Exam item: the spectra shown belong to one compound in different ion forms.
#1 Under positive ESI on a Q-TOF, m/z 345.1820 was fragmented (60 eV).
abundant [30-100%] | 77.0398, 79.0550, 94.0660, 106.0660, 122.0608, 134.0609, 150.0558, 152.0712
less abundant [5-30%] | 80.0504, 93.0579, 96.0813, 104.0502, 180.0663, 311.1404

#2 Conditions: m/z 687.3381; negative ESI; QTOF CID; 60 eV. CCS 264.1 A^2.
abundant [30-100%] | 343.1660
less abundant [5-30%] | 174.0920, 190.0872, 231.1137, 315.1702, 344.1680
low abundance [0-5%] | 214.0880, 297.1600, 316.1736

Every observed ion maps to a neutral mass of 344.1747 from 345.1820 as [M+H]+, 344.1727 from 687.3381 as [2M-H]-.
Formula: C19H24N2O4. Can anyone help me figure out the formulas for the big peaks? from the [M+H]+ precursor, 150.0558 C8H8NO2+, 122.0608 C7H8NO+, 106.0660 C7H8N+, 94.0660 C6H8N+, 77.0398 C6H5+. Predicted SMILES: CC(C)(C)c1cccc(NC(=O)c2coc(C3CCOCC3)n2)c1O.
